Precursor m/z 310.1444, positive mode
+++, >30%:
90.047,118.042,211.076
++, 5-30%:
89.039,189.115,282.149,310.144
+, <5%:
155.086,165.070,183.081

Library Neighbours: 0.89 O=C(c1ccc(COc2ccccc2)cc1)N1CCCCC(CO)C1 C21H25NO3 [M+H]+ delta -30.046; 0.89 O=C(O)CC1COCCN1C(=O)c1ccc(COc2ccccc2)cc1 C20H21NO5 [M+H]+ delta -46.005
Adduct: [M+H-NH3]+
Formula: C19H22N2O3
Precursor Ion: C19H20NO3+
Fragments: 282.149 C18H20NO2+; 211.076 C14H11O2+; 118.042 C8H6O+; 90.047 C7H6+; 89.039 C7H5+
Smiles: CC(C)(CNC(=O)c1ccc(COc2ccccc2)cc1)C(N)=O
Instrument: Bruker timsTOF Pro 2
Collision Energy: 20/40/60 eV combined
Ccs: 182.4
